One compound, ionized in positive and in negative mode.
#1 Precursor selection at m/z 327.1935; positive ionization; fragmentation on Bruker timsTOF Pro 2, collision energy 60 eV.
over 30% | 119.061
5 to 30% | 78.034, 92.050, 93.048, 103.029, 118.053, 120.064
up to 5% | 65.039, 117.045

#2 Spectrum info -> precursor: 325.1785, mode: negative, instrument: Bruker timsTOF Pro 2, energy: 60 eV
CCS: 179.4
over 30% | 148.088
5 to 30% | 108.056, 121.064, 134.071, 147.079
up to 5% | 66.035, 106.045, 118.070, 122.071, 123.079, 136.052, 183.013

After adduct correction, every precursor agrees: 326.1862 from 327.1935 as [M+H]+; 326.1858 from 325.1785 as [M-H]-.
{"formula": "C17H22N6O", "fragments": "from the [M-H]- precursor, 148.088 C8H10N3-; 134.071 C7H8N3-; 122.071 C6H8N3-; 108.056 C5H6N3-; 66.035 C4H4N-", "smiles": "Cn1cc(CNCC2CCC(c3nc(C4CC4)n[nH]3)O2)cc1C#N"}
